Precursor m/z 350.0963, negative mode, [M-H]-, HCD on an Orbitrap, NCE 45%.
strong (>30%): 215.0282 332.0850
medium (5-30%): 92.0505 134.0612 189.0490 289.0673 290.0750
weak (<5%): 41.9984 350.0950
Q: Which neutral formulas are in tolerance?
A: C17H19FNO4P (0.0 ppm), C19H17N3O2S (-1.6 ppm), C12H22F4NO2PS (-2.6 ppm), C13H19ClF5NO2 (+3.2 ppm), C12H17N9S2 (-3.6 ppm); 44 CHNOPSFCl formulas within 5 ppm
Q: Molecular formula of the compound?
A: C19H17N3O2S
Q: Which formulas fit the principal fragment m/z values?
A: 332.0850 C19H14N3OS-; 290.0750 C17H12N3S-; 215.0282 C11H7N2OS-; 134.0612 C8H8NO-; 92.0505 C6H6N-
Q: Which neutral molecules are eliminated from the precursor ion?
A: H2O (water) to 332.0850
Q: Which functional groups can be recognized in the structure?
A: amide, aniline nitrogen, benzene ring, thiophene
Q: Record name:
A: 4-(Acetylamino)-N-[2-amino-5-(2-thienyl)phenyl]benzamide
Q: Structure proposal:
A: CC(=O)Nc1ccc(C(=O)Nc2cc(-c3cccs3)ccc2N)cc1
